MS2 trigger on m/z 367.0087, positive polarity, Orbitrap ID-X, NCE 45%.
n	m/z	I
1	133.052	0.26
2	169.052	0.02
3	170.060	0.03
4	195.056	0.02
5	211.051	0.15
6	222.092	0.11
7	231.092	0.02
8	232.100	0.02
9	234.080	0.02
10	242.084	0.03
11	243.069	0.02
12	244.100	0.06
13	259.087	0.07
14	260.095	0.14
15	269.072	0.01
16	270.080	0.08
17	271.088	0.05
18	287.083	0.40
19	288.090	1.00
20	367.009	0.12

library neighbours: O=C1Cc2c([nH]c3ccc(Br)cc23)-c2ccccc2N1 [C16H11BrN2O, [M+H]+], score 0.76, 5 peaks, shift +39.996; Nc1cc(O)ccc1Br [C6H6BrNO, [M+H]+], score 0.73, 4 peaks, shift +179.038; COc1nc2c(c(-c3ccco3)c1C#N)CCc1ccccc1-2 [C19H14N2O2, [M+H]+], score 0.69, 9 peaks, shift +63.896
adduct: [M+H]+
formula: C18H11BrN2O2
precursor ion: C18H12BrN2O2+
fragments: 288.090 C18H12N2O2+, 287.083 C18H11N2O2+, 270.080 C18H10N2O+, 260.095 C17H12N2O+, 211.051 C12H7N2O2+
class: Phenylpyridines
smiles: N#Cc1c(-c2ccccc2)cc(-c2cc(Br)ccc2O)[nH]c1=O
name: TCS PIM-1 1
